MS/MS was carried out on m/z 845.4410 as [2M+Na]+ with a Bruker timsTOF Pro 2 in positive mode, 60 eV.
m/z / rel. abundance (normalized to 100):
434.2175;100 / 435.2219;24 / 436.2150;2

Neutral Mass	411.2270
Formula	C22H29N5O3
Precursor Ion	C44H58N10NaO6+
Rdbe	11
